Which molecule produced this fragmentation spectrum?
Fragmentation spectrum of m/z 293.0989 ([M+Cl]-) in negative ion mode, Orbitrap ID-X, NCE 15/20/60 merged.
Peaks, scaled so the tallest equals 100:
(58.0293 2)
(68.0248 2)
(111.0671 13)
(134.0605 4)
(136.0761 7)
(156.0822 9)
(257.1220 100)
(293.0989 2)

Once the [M+Cl]- adduct is accounted for, M = 293.0989 - 34.9694 = 258.1295 Da.
We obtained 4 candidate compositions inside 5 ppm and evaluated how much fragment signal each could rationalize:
C11H16F2N4O +1.1 ppm, 93%
C13H20ClFN2 -1.6 ppm, 74%
C13H22O3S +2.1 ppm, 74%
C8H17F3N4O2 -3.3 ppm, 82%
The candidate C11H16F2N4O wins on explained fragment intensity; error +1.1 ppm, RDBE 5.
Breaking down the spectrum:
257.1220 C11H15F2N4O-, loss of hydrogen chloride (ClH)
111.0671 C4H7N4-, loss of C7H9ClF2O
Verdict: CN(Cc1ncn[nH]1)C(=O)C1CCC(F)(F)CC1 (formula C11H16F2N4O).
